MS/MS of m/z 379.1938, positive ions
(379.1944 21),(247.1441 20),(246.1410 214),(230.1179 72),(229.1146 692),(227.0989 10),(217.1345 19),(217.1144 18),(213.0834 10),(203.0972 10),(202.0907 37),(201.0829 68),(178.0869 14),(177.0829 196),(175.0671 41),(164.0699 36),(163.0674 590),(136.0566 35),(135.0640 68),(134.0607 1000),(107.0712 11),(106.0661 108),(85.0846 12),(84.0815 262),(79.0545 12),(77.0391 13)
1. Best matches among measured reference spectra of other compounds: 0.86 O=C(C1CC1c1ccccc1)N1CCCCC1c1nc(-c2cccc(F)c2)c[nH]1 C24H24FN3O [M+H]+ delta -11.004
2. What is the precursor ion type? [M+H]+
3. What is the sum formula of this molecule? C22H23FN4O
4. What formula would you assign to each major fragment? 229.1146 C14H14FN2+, 163.0674 C9H8FN2+, 134.0607 C8H8NO+
5. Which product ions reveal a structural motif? 84.0815 = tetrahydropyridinium (piperidine type)
6. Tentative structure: Cc1ccc(CC(=O)N2CCCCC2c2ncc(-c3cccc(F)c3)[nH]2)cn1
7. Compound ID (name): 1-{2-[5-(3-fluorophenyl)-1H-imidazol-2-yl]piperidin-1-yl}-2-(6-methylpyridin-3-yl)ethan-1-one
8. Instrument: Bruker timsTOF Pro 2
9. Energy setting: 40 eV
10. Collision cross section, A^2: 185.0
